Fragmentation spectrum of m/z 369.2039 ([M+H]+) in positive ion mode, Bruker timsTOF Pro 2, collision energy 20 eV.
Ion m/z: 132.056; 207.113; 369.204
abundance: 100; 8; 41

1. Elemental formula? C19H24N6O2
2. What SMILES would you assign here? n12ccccc1nnc2CN(C)C(=O)c1nn(CC)c2c1CC(C)OC2C
